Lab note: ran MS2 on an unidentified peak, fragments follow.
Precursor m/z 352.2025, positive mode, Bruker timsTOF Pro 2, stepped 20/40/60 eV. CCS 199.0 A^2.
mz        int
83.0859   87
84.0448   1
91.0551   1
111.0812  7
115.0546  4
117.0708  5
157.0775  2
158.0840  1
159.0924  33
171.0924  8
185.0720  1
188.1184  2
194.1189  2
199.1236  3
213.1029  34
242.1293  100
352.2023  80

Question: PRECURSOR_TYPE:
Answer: [M+H]+
Question: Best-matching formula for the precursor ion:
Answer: C21H26N3O2+
Question: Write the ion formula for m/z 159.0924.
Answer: C10H11N2+
Question: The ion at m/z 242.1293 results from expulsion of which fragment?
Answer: C7H10O
Question: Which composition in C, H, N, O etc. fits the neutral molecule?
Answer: C21H25N3O2
Question: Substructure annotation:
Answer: amide, benzene ring
Question: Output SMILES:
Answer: O=C(C1CCCCC1)N1CC(c2nc(-c3ccc4c(c3)CCC4)no2)C1
